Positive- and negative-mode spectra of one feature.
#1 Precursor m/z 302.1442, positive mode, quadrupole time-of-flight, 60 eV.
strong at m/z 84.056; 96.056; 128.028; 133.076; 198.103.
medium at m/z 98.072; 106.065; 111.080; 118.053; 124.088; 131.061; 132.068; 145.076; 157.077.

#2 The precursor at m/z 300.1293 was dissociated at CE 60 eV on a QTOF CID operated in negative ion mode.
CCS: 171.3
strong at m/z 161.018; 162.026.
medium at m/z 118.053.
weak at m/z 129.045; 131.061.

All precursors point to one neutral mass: 301.1369 from 302.1442 as [M+H]+; 301.1366 from 300.1293 as [M-H]-.
FORMULA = C15H19N5S
FRAGMENTS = from the [M-H]- precursor, 162.026 C8H6N2S-; 161.018 C8H5N2S-; 118.053 C7H6N2-
SMILES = c12ccc(C)cc1nc(SCc1nnc(C)n1CCC)[nH]2
